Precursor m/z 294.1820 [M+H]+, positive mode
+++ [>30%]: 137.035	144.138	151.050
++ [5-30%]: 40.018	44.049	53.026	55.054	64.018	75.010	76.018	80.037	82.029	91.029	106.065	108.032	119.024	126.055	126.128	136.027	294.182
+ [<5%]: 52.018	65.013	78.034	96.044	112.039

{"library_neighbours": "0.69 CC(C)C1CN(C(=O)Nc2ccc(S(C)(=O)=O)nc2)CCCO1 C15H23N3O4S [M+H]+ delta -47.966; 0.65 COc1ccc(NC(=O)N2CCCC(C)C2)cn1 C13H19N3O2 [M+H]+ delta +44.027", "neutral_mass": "293.1739", "formula": "C15H23N3O3", "smiles": "CC1(C)CC(O)CCN(C(=O)Nc2ccnc(OC)c2)C1", "name": "5-hydroxy-N-(2-methoxypyridin-4-yl)-3,3-dimethylazepane-1-carboxamide", "instrument": "Orbitrap ID-X, MSn scans merged into one pseudo-MS2", "collision_energy": "NCE 20/30/40/60 merged"}
